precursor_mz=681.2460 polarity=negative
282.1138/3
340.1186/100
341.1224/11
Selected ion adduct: [2M-H]-. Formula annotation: C19H19NO5. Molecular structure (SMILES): Oc1cccc2c1N(C(=O)c1ccc(OCC(=O)O)cc1)CCC2C. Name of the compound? 2-[4-(8-hydroxy-4-methyl-1,2,3,4-tetrahydroquinoline-1-carbonyl)phenoxy]acetic acid. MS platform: Bruker timsTOF Pro 2. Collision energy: 20 eV. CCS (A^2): 252.3.
